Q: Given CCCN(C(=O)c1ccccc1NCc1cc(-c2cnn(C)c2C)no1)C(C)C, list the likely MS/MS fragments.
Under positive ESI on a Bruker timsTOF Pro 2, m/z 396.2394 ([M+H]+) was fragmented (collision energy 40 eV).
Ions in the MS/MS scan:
strong (>30%): 102.128 132.045 199.051 240.115 267.125 295.120
medium (5-30%): 95.061 97.077 134.071 144.045 148.088 162.066 171.056 209.071 226.099 236.083 239.130 241.111 251.093 252.100
